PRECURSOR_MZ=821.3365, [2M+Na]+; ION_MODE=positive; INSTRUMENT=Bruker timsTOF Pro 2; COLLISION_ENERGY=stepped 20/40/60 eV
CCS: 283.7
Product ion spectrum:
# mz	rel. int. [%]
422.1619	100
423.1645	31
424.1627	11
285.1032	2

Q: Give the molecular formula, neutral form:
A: C20H25N5O2S
Q: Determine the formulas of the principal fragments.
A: 422.1619 C20H25N5NaO2S+
Q: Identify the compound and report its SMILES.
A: C=CCn1cc(C(=O)N2CCC3(CC2)CC3N(Cc2ccsc2)C(C)=O)nn1
